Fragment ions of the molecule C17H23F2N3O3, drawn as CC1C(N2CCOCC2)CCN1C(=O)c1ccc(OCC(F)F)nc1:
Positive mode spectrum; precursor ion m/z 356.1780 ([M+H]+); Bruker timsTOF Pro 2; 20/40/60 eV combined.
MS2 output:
94.0290 / 4; 95.0128 / 4; 118.0466 / 5; 122.0242 / 9; 154.1230 / 6; 158.0417 / 10; 186.0369 / 100; 269.1101 / 8; 356.1786 / 52
